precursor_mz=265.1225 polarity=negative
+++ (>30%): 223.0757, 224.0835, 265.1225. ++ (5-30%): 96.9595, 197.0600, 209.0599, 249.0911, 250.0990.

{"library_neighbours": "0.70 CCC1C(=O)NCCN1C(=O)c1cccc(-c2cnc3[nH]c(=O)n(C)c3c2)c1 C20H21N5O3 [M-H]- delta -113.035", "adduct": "[M-H]-", "formula": "C18H18O2", "np_class": "Shikimates and Phenylpropanoids / Lignans", "smiles": "C=CCc1ccc(O)c(-c2ccc(O)c(CC=C)c2)c1", "name": "Honokiol", "instrument": "Orbitrap ID-X", "collision_energy": "NCE 45"}
